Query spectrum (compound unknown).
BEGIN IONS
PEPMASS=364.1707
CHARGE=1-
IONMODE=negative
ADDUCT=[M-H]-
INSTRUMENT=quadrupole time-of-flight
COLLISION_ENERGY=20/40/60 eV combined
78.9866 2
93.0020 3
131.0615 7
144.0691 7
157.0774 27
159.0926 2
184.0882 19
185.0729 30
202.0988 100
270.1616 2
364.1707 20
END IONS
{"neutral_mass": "365.1773", "precursor_ion": "C18H26N3O3S-", "fragments": "202.0988 C11H12N3O-, 185.0729 C11H9N2O-, 184.0882 C11H10N3-, 157.0774 C10H9N2-, 144.0691 C9H8N2-", "formula": "C18H27N3O3S", "rdbe": "7", "groups": "amide; benzene ring; imidazole", "smiles": "Cc1cccc2[nH]c(CCC(=O)NC(CC(C)C)CS(C)(=O)=O)nc12"}
